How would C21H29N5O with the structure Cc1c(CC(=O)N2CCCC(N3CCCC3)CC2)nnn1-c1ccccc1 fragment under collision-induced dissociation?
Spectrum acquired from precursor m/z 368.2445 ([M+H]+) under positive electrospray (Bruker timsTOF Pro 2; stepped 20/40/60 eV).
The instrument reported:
above 30% of base peak:
368.245 [C21H30N5O+]
5-30%:
96.081 [C6H10N+], 98.097 [C6H12N+], 144.081, 200.083 [C11H10N3O+], 297.172 [C17H21N4O+]
below 5%:
118.065 [C8H8N+], 124.076 [C7H10NO+], 143.074, 167.118 [C9H15N2O+], 172.076, 174.092
